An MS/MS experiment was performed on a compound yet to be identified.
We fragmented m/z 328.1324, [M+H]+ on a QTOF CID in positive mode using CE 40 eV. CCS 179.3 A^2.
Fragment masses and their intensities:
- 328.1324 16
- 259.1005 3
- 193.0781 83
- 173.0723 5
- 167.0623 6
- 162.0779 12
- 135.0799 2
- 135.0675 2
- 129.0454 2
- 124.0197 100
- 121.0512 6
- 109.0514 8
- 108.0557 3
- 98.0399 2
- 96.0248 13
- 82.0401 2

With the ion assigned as [M+H]+, the free molecule has mass 328.1324 - 1.0073 = 327.1251.
Mass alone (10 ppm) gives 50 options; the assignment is C15H14FN7O, error +2.3 ppm, RDBE 12.
Breaking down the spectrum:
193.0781 C10H10FN2O+, loss of C5H5N5
173.0723 C10H9N2O+, loss of C5H6FN5
167.0623 C8H8FN2O+, loss of C7H7N5
162.0779 C7H8N5+, loss of C8H7FN2O
124.0197 C6H3FNO+, loss of C9H12N6
121.0512 C5H5N4+, loss of C10H10FN3O
96.0248 C5H3FN+, loss of C10H12N6O
Pretty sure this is O=C(c1ccncc1F)N1CCN(c2cncc3ncnn23)CC1 - formula checks out as C15H14FN7O.
